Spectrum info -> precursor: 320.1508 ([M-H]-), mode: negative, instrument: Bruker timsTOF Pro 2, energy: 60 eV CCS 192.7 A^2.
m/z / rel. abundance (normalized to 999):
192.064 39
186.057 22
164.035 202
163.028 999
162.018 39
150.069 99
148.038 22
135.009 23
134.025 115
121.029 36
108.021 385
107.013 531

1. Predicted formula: C17H23NO5
2. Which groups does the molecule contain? carboxylic acid; amide; benzene ring; pyrrolidine
3. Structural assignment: CCCOc1ccc(C(=O)N2CCC(C(=O)O)C2)cc1OCC
